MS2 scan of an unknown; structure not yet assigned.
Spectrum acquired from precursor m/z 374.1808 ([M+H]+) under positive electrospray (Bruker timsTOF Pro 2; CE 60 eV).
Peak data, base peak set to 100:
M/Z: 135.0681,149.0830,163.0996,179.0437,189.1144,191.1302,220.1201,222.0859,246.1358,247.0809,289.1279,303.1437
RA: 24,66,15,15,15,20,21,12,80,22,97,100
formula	C16H22F3N5O2
smiles	C1C(C(F)(F)F)OC(C)(C)CN1c1cc(N2CCN(C)C(=O)C2)ncn1
name	4-{6-[2,2-dimethyl-6-(trifluoromethyl)morpholin-4-yl]pyrimidin-4-yl}-1-methylpiperazin-2-one
